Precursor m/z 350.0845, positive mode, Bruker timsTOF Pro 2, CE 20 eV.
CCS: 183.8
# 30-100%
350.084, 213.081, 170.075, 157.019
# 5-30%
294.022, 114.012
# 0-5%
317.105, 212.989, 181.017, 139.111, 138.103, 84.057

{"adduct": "[M+H]+", "formula": "C15H16ClN5OS", "smiles": "CC(C)Cn1ncnc1CSc1nnc(-c2ccccc2Cl)o1"}
